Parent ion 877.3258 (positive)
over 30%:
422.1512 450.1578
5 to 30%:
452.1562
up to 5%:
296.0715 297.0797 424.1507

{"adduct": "[2M+Na]+", "neutral_mass": "427.1678", "formula": "C21H25N5O3S", "groups": "amide, methoxy, thioether, benzene ring", "smiles": "c1cc2cc(CN(C)C(=O)CSc3nnnn3CC3CCCO3)ccc2cc1OC", "instrument": "Bruker timsTOF Pro 2", "collision_energy": "40 eV", "ccs": "279.8"}
